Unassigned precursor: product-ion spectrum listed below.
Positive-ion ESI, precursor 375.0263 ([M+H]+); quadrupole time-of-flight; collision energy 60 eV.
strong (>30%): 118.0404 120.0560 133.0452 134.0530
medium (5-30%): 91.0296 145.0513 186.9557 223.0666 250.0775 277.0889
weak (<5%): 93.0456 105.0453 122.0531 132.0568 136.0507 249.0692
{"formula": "C16H12BrFN4O", "smiles": "O=C(NC1CC1c1ccc(Br)c(F)c1)c1nccn2ccnc12"}
